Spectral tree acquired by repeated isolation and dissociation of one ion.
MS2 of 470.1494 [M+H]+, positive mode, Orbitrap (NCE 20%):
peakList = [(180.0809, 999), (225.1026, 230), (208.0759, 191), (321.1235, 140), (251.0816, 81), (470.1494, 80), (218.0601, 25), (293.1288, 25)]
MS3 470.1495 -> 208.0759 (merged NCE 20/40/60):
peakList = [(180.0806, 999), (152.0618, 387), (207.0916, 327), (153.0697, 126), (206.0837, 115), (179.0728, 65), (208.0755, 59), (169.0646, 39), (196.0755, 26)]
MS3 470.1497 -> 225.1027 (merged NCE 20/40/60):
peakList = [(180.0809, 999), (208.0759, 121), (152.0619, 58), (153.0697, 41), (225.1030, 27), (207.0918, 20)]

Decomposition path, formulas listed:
C22H21F5N3O3+ -(C8H11F5N2O2)-> C14H10NO+
C22H21F5N3O3+ -(C8H8F5NO2)-> C14H13N2O+
- Top-ranked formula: C22H20F5N3O3
- Ontology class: Dibenzazepines
- Annotation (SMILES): CC(C)(C(=O)NCC(F)(F)C(F)(F)F)C(=O)NC1C(=O)Nc2ccccc2-c2ccccc21
